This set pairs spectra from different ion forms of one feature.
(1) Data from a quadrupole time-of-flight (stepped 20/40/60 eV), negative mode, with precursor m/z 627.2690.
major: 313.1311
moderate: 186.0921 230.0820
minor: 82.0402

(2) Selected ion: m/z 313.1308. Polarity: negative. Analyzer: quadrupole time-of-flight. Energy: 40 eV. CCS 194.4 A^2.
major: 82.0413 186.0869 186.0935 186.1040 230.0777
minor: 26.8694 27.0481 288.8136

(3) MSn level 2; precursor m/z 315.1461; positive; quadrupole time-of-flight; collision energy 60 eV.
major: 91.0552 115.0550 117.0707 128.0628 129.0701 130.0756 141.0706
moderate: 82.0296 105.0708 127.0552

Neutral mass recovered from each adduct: 314.1381 from 627.2690 as [2M-H]-; 314.1381 from 313.1308 as [M-H]-; 314.1388 from 315.1461 as [M+H]+.
Formula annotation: C16H18N4O3
Main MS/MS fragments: from the [2M-H]- precursor, 313.1311 C16H17N4O3-, 230.0820 C13H12NO3-, 186.0921 C12H12NO-
Resolved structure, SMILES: Cn1nncc1C(=O)NCC1CCCc2ccc(C(=O)O)cc21
